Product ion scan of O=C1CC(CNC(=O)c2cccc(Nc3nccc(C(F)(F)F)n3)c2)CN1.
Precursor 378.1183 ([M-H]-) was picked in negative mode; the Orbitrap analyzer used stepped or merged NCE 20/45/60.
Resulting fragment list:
INTENSE:
82.0296; 162.0281; 378.1185
MODERATE:
41.9982; 68.9953; 139.0517; 238.0600
